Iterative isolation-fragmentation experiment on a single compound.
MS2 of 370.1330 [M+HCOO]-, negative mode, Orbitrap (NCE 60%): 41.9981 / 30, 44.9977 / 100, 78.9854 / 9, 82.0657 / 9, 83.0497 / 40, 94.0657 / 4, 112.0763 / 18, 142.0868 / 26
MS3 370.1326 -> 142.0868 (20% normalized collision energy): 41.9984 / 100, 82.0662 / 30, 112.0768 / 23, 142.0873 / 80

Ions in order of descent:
C17H24NO6S- -(C10H12O4S)-> C7H12NO2-
1. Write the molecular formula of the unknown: C16H23NO4S
2. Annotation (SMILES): C1(C(=O)NCc2ccc(C)c(S(C)(=O)=O)c2)(C(C)C)COC1
